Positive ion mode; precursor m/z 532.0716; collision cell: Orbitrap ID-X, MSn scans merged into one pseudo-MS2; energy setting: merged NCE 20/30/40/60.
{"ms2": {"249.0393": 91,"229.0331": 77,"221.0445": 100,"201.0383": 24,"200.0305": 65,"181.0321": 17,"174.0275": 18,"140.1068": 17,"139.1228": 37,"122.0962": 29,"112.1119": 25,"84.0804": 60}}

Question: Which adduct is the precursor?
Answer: [M+H]+
Question: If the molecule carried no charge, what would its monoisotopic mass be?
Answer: 531.0631
Question: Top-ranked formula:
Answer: C21H21F3IN3O2
Question: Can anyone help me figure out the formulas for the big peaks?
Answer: 249.0393 C13H6F3NO+, 229.0331 C13H5F2NO+, 221.0445 C12H6F3N+, 200.0305 C12H4F2N+, 84.0804 C5H10N+
Question: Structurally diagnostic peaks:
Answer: 84.0804 = tetrahydropyridinium (piperidine type)
Question: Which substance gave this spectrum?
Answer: Cobimetinib
Question: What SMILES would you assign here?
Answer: O=C(c1ccc(F)c(F)c1Nc1ccc(I)cc1F)N1CC(O)(C2CCCCN2)C1
